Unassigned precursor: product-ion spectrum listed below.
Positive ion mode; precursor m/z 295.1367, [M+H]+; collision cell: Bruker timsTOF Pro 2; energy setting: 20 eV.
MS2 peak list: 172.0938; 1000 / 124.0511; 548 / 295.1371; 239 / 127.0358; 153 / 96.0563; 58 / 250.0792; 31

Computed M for [M+H]+: 295.1367 - 1.0073 = 294.1294
Even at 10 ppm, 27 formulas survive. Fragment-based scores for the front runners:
C6H18ClF3N8 -0.3 ppm, 97%
C14H16F2N4O +0.7 ppm, 100%
C9H14N10O2 -2.4 ppm, 100%
C11H17F3N4O2 -3.2 ppm, 98%
C7H13F3N10 +5.9 ppm, 69%
NOTE: C14H16F2N4O and C9H14N10O2 tie on coverage -> reporting C14H16F2N4O (+0.7 ppm, RDBE 8)
Working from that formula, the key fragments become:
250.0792 C12H10F2N3O+, loss of dimethylamine or ethylamine (C2H7N)
172.0938 C9H12F2N+, loss of C5H5N3O
127.0358 C7H5F2+, loss of C7H12N4O
124.0511 C5H6N3O+, loss of C9H11F2N
Substructures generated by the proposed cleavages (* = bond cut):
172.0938 *N(CC)Cc1c(F)cccc1F
127.0358 *Cc1c(F)cccc1F
124.0511 *C(=O)CCc1nnc[nH]1
Structure: CCN(Cc1c(F)cccc1F)C(=O)CCc1nnc[nH]1 (C14H16F2N4O).
